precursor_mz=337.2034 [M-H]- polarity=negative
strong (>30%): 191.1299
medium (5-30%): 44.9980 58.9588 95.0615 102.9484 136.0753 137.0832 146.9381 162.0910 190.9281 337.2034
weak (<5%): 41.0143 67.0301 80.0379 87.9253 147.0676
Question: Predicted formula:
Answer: C20H26N4O
Question: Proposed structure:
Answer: Cc1nc(N2CCCC2)nc(C)c1NC(=O)CCCc1ccccc1
Question: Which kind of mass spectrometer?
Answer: Orbitrap ID-X, MSn scans merged into one pseudo-MS2
Question: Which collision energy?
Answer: NCE 20/40/45/60 merged
